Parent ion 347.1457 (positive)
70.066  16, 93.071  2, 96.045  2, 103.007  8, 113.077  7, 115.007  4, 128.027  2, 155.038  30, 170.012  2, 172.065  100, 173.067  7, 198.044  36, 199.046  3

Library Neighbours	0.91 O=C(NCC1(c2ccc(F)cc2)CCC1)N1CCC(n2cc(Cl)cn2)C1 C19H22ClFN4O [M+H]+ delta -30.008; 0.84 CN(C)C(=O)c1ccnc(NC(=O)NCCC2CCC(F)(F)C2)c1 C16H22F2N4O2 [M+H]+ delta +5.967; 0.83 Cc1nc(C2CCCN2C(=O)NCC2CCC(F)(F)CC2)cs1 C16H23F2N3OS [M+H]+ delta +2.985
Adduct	[M+H]+
Candidate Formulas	C10H19ClN10O2 (+0.9 ppm), C15H21ClF2N4O (+3.5 ppm), C15H20F6O2 (+4.8 ppm); 74 CHNOPSFCl formulas within 10 ppm
Formula	C15H21ClF2N4O
Rdbe	6
Groups	urea, pyrrolidine, pyrazole, aryl chloride
Smiles	O=C(NC1CCC(C(F)F)CC1)N1CCC(n2cc(Cl)cn2)C1
Instrument	Bruker timsTOF Pro 2
Collision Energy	40 eV
Ccs	181.6
